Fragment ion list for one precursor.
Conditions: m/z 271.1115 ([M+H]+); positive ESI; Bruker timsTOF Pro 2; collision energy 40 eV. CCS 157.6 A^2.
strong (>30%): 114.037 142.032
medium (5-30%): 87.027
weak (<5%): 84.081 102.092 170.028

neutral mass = 270.1038
fragments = 142.032 C6H8NOS+, 114.037 C5H8NS+
formula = C12H18N2O3S
groups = amide; alcohol; piperidine; thiazole
smiles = Cc1sc(=O)n(CC(=O)N2CCCC(O)C2)c1C
